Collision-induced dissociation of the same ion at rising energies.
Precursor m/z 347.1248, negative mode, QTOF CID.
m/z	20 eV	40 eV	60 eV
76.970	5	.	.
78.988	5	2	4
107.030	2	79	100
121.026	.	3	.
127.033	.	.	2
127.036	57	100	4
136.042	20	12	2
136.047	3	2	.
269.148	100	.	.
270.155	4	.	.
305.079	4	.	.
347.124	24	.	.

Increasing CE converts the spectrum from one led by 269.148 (C14H19F2N2O-) to one led by 107.030 (C7H4F-).
Adduct: [M-H]-
Fragments: 269.148 C14H19F2N2O-; 127.036 C7H5F2-; 107.030 C7H4F-
Formula: C15H22F2N2O3S
Smiles: Cc1cc(C(=O)NCCCN(C(C)C)S(C)(=O)=O)c(F)cc1F
